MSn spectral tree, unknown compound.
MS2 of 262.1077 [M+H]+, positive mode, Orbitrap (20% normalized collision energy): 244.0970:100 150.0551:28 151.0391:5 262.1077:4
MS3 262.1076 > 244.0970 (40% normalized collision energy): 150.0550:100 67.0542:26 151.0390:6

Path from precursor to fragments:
C14H16NO4+ -(H2O)-> C14H14NO3+
Question: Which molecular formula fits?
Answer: C14H15NO4
Question: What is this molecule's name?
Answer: 4-(cyclopent-3-ene-1-amido)-2-methoxybenzoic acid
Question: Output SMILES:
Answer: c1cc(NC(=O)C2CC=CC2)cc(OC)c1C(=O)O
